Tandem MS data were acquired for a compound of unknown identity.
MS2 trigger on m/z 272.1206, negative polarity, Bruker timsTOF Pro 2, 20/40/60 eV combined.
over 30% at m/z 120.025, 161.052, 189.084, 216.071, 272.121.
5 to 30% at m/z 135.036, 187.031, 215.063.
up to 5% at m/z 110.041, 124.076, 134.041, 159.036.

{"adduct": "[M-H]-", "precursor_ion": "C15H15FN3O-", "fragments": "216.071 C12H9FN2O-, 189.084 C11H10FN2-, 187.031 C10H4FN2O-, 161.052 C9H6FN2-, 120.025 C7H3FN-", "formula": "C15H16FN3O", "groups": "amide; aniline nitrogen; nitrile; benzene ring; pyrrolidine; aryl fluoride", "smiles": "N#Cc1cc(F)ccc1N1CCCC1C(=O)NC1CC1"}
